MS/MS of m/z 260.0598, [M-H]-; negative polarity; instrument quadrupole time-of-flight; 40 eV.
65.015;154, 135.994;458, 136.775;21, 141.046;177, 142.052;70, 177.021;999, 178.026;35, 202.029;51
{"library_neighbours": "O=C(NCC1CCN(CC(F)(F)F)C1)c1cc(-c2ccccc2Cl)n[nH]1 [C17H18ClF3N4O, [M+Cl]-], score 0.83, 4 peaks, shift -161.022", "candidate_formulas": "C13H12ClN3O (+0.7 ppm), C8H9F2N5O3 (-1.0 ppm), C10H13ClFN3O2 (-3.7 ppm), C11H17ClNO2P (-5.6 ppm), C8H18ClFNO3P (-10.0 ppm); 28 CHNOPSFCl formulas within 10 ppm", "formula": "C13H12ClN3O", "fragments": "177.021 C9H6ClN2-; 141.046 C9H5N2-; 65.015 C3HN2-", "smiles": "O=C(NC1CC1)c1cc(-c2ccc(Cl)cc2)n[nH]1", "name": "3-(4-chlorophenyl)-N-cyclopropyl-1H-pyrazole-5-carboxamide"}
